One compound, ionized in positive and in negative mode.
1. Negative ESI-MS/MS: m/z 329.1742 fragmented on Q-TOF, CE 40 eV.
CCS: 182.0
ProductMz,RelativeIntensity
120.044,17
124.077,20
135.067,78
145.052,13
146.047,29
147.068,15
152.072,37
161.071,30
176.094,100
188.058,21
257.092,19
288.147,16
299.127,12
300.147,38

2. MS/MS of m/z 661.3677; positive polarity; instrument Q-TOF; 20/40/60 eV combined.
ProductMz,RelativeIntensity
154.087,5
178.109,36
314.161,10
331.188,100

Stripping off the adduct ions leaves 330.1815 from 329.1742 as [M-H]-, 330.1802 from 661.3677 as [2M+H]+.
Formula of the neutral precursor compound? C16H22N6O2
Main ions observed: from the [M-H]- precursor, 300.147 C15H18N5O2-, 188.058 C8H6N5O-, 176.094 C8H10N5-, 152.072 C8H10NO2-, 124.077 C7H10NO-
Translate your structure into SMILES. CCC1CC(C(=O)Nc2cn(C)nc2-c2cnn(C)c2)CC(=O)N1
